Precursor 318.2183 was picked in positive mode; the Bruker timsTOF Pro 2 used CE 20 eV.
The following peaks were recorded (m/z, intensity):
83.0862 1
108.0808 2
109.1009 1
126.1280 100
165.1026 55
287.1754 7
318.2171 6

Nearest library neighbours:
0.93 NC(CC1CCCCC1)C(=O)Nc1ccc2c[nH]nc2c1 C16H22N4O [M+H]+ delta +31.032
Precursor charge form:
[M+H]+
Neutral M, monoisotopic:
317.2103
Which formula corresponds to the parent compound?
C18H27N3O2
SMILES:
CNC(=O)c1ccc(C)c(NC(=O)C(N)CC2CCCCC2)c1
